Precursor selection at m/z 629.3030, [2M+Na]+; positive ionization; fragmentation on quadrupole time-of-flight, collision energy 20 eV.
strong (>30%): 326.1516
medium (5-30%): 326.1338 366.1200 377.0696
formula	C16H21N3O3
precursor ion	C32H42N6NaO6+
